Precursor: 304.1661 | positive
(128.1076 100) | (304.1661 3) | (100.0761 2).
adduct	[M+H]+
formula	C16H21N3O3
diagnostic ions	100.0761 = methylene-morpholinium
smiles	CCC1COCCN1Cc1nnc(-c2ccccc2OC)o1
instrument	Bruker timsTOF Pro 2
collision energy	20 eV
ccs	177.0
